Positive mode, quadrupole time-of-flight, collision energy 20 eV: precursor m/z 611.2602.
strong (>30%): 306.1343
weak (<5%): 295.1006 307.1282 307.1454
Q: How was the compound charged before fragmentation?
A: [2M+H]+
Q: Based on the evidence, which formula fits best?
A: C16H19NO5
Q: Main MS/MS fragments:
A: 306.1343 C16H20NO5+
